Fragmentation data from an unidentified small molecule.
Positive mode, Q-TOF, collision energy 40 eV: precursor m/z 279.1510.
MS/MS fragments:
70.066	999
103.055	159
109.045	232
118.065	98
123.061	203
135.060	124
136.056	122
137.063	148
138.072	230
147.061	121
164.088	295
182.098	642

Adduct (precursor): [M+H]+. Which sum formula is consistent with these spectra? C15H19FN2O2. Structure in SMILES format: O=C(CNC1CC1)N1CCOC(c2ccccc2F)C1.
